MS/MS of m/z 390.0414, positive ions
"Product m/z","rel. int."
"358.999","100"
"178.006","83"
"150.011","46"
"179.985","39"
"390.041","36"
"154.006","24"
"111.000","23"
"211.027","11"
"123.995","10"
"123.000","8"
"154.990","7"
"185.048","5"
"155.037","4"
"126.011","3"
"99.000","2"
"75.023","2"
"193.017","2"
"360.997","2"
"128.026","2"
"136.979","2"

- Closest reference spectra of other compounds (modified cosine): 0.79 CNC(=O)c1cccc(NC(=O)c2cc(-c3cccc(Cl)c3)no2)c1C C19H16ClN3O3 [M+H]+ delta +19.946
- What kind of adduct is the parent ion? [M+H]+
- Formula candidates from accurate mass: C10H13ClN9O2PS (+0.6 ppm), C18H13Cl2N3O3 (+1.9 ppm), C21H11NO5S (-4.3 ppm), C12H10F6N3O3P (-5.8 ppm); 194 CHNOPSFCl formulas within 10 ppm
- Chemical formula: C18H13Cl2N3O3
- Elemental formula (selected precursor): C18H14Cl2N3O3+
- Which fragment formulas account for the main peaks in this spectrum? 358.999 C17H9Cl2N2O3+, 178.006 C9H5ClNO+, 150.011 C8H5ClN+
- Proposed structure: CNC(=O)c1ccc(NC(=O)c2cc(-c3cccc(Cl)c3)no2)cc1Cl
- MS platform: Bruker timsTOF Pro 2
- Which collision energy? 20/40/60 eV combined
- CCS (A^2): 201.2
